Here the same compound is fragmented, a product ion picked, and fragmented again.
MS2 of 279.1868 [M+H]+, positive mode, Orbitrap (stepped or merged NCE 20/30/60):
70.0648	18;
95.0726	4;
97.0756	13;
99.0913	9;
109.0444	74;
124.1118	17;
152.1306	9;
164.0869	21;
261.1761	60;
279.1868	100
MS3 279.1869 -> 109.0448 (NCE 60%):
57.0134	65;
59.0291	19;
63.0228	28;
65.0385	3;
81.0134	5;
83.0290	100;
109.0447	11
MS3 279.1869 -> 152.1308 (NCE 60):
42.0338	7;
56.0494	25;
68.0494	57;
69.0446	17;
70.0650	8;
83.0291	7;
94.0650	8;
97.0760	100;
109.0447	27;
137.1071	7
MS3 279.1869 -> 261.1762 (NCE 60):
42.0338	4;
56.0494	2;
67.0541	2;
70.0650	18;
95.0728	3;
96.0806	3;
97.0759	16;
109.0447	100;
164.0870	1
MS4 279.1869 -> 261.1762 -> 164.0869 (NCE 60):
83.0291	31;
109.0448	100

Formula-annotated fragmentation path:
C16H24FN2O+ -(C9H18N2O)-> C7H6F+
C16H24FN2O+ -(C7H8FO)-> C9H16N2+
C16H24FN2O+ -(H2O)-> C16H22FN2+ -(C6H11N)-> C10H11FN+
1. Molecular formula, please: C16H23FN2O
2. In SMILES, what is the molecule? c1(F)ccccc1CN1CCN(CC(O)C2CC2)CC1
